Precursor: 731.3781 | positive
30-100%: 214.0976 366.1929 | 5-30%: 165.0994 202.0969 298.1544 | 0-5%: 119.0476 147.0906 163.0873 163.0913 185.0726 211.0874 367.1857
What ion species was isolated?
[2M+H]+
Anyone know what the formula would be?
C20H23N5O2
Proposed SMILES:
O=C(NCC1CCCOC1c1cn[nH]c1)c1cccc(Cn2ccnc2)c1
Title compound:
rac-3-[(1H-imidazol-1-yl)methyl]-N-{[(2R,3S)-2-(1H-pyrazol-4-yl)oxan-3-yl]methyl}benzamide
MS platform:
Bruker timsTOF Pro 2
Energy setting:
20/40/60 eV combined
CCS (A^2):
262.8
